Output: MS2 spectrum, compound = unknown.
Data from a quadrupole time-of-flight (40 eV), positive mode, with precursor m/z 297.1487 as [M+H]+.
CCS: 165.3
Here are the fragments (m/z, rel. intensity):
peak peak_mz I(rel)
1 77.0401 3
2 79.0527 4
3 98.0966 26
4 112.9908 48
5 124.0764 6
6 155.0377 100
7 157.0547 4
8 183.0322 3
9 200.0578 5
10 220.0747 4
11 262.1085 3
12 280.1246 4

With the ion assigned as [M+H]+, the free molecule has mass 297.1487 - 1.0073 = 296.1414.
At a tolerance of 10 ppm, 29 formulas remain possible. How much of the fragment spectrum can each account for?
C14H21ClN4O +3.5 ppm, 95%
C13H21N4O2P +4.1 ppm, 95%
C12H17FN6O2 +5.8 ppm, 94%
C12H25FN2OS2 +7.4 ppm, 91%
Tie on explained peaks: C14H21ClN4O vs C13H21N4O2P. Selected C14H21ClN4O at +3.5 ppm, RDBE 6.
Product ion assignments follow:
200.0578 C8H11ClN3O+, loss of C6H11N
157.0547 C7H10ClN2+, loss of C7H12N2O
155.0377 C7H8ClN2+, loss of C7H14N2O
124.0764 C7H10NO+, loss of C7H12ClN3
112.9908 C4H2ClN2+, loss of C10H20N2O
98.0966 C6H12N+, loss of C8H10ClN3O
79.0527 C6H7+, loss of C8H15ClN4O
Matched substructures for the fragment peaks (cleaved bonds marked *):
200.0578 *N(*)C(=O)c1nc(C(C)C)ncc1Cl
157.0547 *c1nc(C(C)C)ncc1Cl
155.0377 *c1nc(C(C)C)ncc1Cl
124.0764 *CC1CCN(C(*)=O)CC1
Here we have 1-{1-[5-chloro-2-(propan-2-yl)pyrimidine-4-carbonyl]piperidin-4-yl}methanamine, C14H21ClN4O, whose SMILES is C1CC(CN)CCN1C(=O)c1nc(C(C)C)ncc1Cl.
